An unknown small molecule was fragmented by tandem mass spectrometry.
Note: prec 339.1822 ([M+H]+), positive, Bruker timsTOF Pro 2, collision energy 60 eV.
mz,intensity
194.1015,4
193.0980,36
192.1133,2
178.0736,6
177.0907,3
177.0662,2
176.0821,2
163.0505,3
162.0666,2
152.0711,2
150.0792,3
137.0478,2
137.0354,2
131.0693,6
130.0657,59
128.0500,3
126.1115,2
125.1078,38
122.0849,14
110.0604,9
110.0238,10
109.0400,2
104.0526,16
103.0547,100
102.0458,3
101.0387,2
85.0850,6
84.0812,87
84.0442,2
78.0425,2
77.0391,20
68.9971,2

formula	C19H22N4O2
smiles	Cc1nc(C(C)(C)C)[nH]c(=O)c1C(=O)NC(C)c1cccc(C#N)c1
